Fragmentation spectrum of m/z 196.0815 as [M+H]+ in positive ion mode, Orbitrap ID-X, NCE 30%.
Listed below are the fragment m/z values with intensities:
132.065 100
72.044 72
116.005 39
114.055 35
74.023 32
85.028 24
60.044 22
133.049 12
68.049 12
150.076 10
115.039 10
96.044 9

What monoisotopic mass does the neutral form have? 195.0743. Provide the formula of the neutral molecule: C6H13NO6. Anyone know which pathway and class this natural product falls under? Amino acids and Peptides; Small peptides. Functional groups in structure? carboxylic acid; alcohol; primary amine. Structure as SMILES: OC(CO)C(O)C(O)C(N)C(=O)O. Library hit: D-Glucosaminic acid. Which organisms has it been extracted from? Phaseolus vulgaris.
